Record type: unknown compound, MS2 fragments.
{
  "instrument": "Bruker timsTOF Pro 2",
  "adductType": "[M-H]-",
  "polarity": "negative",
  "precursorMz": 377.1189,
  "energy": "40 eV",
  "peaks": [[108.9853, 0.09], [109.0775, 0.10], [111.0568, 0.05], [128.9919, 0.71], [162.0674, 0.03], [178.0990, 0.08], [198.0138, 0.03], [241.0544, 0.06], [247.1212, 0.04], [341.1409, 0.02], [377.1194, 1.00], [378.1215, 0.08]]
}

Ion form [M-H]-; neutral M computed as 377.1189 + 1.0073 = 378.1262.
Mass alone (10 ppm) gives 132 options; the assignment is C18H20ClFN4O2, error +0.8 ppm, RDBE 10.
Annotated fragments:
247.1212 C12H15N4O2-, loss of C6H4ClF
198.0138 C9H6ClFNO-, loss of C9H13N3O
178.0990 C9H12N3O-, loss of C9H7ClFNO
128.9919 C6H3ClF-, loss of C12H16N4O2
111.0568 C5H7N2O-, loss of C13H12ClFN2O
109.0775 C6H9N2-, loss of C12H10ClFN2O2
108.9853 C6H2Cl-, loss of C12H17FN4O2
Annotation: CC(C)c1[nH]ncc1C(=O)N1CCN(C(=O)c2ccc(Cl)cc2F)CC1, C18H20ClFN4O2
Positional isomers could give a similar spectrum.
